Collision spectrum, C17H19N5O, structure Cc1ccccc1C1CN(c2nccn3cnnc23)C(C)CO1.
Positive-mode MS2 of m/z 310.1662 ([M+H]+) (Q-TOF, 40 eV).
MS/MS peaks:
30-100%: [183.0928	225.1141	252.1250]
5-30%: [115.0550	117.0708	121.0516	133.0519	134.0561	135.0656	136.0626	142.0669	148.0628	149.0828	176.0936	223.0989]
